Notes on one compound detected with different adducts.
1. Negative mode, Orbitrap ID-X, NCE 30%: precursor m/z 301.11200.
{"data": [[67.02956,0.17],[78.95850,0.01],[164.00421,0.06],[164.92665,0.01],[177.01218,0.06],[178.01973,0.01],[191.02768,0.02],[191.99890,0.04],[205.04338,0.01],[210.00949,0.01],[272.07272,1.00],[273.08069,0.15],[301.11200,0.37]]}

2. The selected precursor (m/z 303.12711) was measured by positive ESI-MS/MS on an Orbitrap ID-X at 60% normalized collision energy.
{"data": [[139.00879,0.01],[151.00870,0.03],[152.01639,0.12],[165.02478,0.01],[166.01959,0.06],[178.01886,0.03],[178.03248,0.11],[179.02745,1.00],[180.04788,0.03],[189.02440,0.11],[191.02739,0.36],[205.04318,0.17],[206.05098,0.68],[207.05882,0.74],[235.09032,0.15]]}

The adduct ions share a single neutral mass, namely 302.1193 from 301.11200 as [M-H]-; 302.1198 from 303.12711 as [M+H]+.
1. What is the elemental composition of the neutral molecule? C15H18N4OS
2. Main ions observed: from the [M-H]- precursor, 273.08069 C13H13N4OS-, 272.07272 C13H12N4OS-, 177.01218 C8H5N2OS-, 164.00421 C7H4N2OS-, 67.02956 C3H3N2-
3. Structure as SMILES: n1ccn(CCCNc2nc3c(OCC)cccc3s2)c1
